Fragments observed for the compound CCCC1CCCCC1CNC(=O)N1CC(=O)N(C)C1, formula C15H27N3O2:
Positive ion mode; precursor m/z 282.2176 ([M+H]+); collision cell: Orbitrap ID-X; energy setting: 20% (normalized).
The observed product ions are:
(44.049 : 20) = C2H6N+, (73.076 : 2) = C3H9N2+, (101.071 : 100) = C4H9N2O+, (239.176 : 33) = C13H23N2O2+, (282.218 : 2) = C15H28N3O2+
